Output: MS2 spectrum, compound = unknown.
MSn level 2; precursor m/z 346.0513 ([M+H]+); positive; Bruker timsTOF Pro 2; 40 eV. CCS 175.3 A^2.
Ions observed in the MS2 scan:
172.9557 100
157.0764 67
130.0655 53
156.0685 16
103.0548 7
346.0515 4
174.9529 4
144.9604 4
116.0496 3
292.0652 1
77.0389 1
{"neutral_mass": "345.0436", "precursor_ion": "C17H14Cl2N3O+", "fragments": "172.9557 C7H3Cl2O+, 157.0764 C10H9N2+, 156.0685 C10H8N2+", "formula": "C17H13Cl2N3O", "rdbe": "12", "groups": "amide, benzene ring, imidazole, aryl chloride", "smiles": "O=C(NCc1ccccc1-n1ccnc1)c1c(Cl)cccc1Cl", "name": "2,6-dichloro-N-{[2-(1H-imidazol-1-yl)phenyl]methyl}benzamide"}
